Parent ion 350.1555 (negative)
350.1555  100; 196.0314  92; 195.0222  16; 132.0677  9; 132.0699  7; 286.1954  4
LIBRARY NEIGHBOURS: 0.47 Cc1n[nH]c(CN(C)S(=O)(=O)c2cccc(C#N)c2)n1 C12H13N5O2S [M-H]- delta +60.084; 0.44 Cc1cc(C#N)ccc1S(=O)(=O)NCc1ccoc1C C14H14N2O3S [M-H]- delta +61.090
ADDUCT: [M-H]-
NEUTRAL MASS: 351.1617
FORMULA: C17H25N3O3S
SMILES: CCC1CCCCN1CC(=O)N1CCc2cc(S(N)(=O)=O)ccc21
INSTRUMENT: Bruker timsTOF Pro 2
COLLISION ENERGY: 40 eV
CCS: 194.8
